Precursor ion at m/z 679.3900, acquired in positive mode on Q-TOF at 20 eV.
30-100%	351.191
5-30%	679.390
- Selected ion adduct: [2M+Na]+
- So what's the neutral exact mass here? 328.2012
- So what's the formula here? C17H24N6O
